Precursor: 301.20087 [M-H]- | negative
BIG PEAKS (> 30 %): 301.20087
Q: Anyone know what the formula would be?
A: C16H30O5
Q: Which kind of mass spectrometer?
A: Orbitrap ID-X
Q: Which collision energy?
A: NCE 20%
